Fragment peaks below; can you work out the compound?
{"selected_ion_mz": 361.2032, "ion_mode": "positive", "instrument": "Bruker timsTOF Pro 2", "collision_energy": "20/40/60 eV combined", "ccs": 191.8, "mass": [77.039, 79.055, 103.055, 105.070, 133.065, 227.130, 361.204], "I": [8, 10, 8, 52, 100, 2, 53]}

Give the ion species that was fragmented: [M+H]+
Molecular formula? C22H24N4O
Any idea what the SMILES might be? Cc1cc(C)cc(C(=O)N2CCC(c3nc(-c4ccccc4)n[nH]3)CC2)c1
